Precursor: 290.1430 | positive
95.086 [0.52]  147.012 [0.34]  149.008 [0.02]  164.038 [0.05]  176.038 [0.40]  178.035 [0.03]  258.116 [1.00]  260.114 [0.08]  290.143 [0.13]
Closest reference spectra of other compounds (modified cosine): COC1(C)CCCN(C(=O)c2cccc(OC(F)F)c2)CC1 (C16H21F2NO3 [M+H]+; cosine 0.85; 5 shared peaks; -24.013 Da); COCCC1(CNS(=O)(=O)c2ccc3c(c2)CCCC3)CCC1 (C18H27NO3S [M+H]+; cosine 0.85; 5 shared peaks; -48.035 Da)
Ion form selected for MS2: [M+H]+
What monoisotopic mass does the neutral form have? 289.1348
Deduce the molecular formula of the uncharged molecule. C13H23NO4S
Annotate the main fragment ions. 258.116 C12H20NO3S+; 176.038 C6H10NO3S+; 164.038 C5H10NO3S+; 147.012 C5H7O3S+; 95.086 C7H11+
Which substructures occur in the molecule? amide; sulfone; methoxy; piperidine
Resolved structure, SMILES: O(C)C1CCN(C(=O)C2(S(C)(=O)=O)CC2)CC1(C)C
Instrument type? Bruker timsTOF Pro 2
Which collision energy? 20 eV
CCS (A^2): 161.8
